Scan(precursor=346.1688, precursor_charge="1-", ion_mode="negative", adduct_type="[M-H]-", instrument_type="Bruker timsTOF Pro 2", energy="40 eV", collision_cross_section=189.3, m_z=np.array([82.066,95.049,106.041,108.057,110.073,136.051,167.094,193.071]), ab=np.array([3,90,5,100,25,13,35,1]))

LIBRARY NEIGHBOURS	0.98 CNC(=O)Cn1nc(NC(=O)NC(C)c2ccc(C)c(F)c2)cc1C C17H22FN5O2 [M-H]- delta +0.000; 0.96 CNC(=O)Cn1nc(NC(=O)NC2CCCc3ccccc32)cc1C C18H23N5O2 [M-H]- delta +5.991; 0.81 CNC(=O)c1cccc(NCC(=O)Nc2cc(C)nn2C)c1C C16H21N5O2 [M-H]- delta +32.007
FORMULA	C17H22FN5O2
PRECURSOR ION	C17H21FN5O2-
FRAGMENTS	167.094 C7H11N4O-; 136.051 C6H6N3O-; 110.073 C5H8N3-; 108.057 C5H6N3-; 106.041 C5H4N3-
SMILES	CNC(=O)Cn1nc(NC(=O)NC(C)c2ccc(F)cc2C)cc1C
